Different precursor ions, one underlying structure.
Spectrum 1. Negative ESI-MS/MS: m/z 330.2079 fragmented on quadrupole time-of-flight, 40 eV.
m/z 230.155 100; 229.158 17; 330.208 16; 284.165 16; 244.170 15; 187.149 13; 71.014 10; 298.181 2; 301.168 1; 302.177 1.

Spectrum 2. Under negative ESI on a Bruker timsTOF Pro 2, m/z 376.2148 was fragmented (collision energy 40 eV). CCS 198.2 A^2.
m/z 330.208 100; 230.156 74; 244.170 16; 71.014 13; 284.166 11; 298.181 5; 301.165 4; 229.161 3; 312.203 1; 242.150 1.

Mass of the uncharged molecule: 331.2152 from 330.2079 as [M-H]-, 331.2166 from 376.2148 as [M+HCOO]-.
1. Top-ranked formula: C20H29NO3
2. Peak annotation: from the [M-H]- precursor, 284.165 C18H22NO2-, 244.170 C16H22NO-, 230.155 C15H20NO-, 229.158 C16H21O-, 187.149 C14H19-
3. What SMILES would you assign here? CC1(C)CCC(C)(C)c2cc(C(=O)NCC3(O)CCOC3)ccc21
